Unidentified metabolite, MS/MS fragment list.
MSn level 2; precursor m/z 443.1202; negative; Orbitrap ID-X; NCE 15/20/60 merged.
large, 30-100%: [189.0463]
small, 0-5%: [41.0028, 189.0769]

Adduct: [M-H]-
Neutral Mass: 444.1268
Precursor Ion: C21H20FN4O4S-
Formula: C21H21FN4O4S
Rdbe: 13
Groups: amide, sulfonamide, benzene ring, aryl fluoride
Smiles: N(CCOc1ccc(-c2ccc(F)cc2)nn1)C(=O)c1ccc(S(=O)(=O)N(C)C)cc1
